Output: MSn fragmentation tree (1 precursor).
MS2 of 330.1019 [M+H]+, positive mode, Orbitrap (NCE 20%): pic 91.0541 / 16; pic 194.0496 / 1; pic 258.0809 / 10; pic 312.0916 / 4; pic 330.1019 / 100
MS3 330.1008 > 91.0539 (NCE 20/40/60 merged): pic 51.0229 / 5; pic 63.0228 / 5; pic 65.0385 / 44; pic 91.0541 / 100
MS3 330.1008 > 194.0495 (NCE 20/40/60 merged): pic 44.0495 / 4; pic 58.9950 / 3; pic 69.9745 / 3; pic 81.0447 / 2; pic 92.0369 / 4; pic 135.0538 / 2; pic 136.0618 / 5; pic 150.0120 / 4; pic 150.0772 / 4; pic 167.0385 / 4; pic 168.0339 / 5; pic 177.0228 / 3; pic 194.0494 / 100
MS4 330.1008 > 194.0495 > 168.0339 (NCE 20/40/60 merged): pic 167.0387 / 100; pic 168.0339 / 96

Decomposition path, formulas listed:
C15H16N5O2S+ -(C8H9N5O2S)-> C7H7+
C15H16N5O2S+ -(C8H8O2)-> C7H8N5S+ -(C2H2)-> C5H6N5S+
formula	C15H15N5O2S
smiles	CC(Sc1nc2c(N)ncnc2n1Cc1ccccc1)C(=O)O
